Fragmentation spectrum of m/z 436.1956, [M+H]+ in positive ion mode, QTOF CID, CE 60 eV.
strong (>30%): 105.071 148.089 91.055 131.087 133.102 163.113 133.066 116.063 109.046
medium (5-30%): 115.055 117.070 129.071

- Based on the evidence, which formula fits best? C23H30FNO4S
- What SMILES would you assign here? COc1cc(C)c(S(=O)(=O)N2CCC(CO)(Cc3ccc(F)cc3)C2)cc1C(C)C
